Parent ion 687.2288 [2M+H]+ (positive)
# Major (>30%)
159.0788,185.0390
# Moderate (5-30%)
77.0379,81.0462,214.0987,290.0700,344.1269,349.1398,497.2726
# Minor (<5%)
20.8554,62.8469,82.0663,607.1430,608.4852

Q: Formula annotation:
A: C16H17N5O2S
Q: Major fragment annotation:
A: 81.0462 C4H5N2+; 77.0379 C6H5+
Q: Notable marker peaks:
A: 77.0379 = phenyl
Q: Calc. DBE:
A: 11
Q: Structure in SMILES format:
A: O=S(=O)(Nc1cc(-c2ccccc2)n[nH]1)c1cnn(C2CCC2)c1
Q: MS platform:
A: Bruker timsTOF Pro 2
Q: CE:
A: 60 eV
Q: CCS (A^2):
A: 259.7
